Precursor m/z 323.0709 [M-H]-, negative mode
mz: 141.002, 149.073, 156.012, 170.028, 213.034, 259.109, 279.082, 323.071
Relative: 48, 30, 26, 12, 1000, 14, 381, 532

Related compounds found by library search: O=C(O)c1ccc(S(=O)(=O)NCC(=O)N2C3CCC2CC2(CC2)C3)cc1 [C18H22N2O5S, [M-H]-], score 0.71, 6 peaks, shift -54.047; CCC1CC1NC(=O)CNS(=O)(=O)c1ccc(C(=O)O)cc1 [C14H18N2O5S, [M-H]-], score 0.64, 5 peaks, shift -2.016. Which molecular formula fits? C14H16N2O5S. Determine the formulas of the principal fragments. 279.082 C13H15N2O3S-; 213.034 C8H9N2O3S-; 141.002 C6H5O2S-. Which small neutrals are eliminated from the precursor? CO2 (carbon dioxide) to 279.082. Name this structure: 4-({[(cyclopent-2-en-1-yl)carbamoyl]methyl}sulfamoyl)benzoic acid. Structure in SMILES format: O=C(CNS(=O)(=O)c1ccc(C(=O)O)cc1)NC1C=CCC1. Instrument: Bruker timsTOF Pro 2. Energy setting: 20 eV. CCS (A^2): 168.7.
